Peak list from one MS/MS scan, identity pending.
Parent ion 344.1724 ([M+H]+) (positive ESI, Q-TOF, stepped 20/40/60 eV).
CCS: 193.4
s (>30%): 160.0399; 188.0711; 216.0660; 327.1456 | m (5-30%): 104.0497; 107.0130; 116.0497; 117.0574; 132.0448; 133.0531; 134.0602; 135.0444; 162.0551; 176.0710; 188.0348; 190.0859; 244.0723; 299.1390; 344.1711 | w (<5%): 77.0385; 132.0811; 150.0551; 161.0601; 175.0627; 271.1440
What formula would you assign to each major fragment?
327.1456 C17H19N4O3+; 244.0723 C12H10N3O3+; 107.0130 C6H3O2+
What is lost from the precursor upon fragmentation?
H3N (ammonia) to 327.1456
Which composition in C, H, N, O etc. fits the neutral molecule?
C17H21N5O3
SMILES:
Cc1c(C(=O)NCC(N)C2CC2)nnn1-c1ccc2c(c1)OCCO2
